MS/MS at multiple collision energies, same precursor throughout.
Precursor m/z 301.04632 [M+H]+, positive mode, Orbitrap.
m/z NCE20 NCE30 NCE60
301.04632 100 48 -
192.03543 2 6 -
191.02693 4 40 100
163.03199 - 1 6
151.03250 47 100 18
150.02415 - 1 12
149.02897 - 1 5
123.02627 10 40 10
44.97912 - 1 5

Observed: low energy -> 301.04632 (C15H13N2OS2+) base peak; high energy -> 191.02693 (C9H7N2OS+) base peak.
fragments: 191.02693 C9H7N2OS+, 151.03250 C7H7N2S+, 150.02415 C7H6N2S+, 123.02627 C7H7S+
formula: C15H12N2OS2
smiles: O=C(CSc1ccccc1)Nc1ccc2scnc2c1
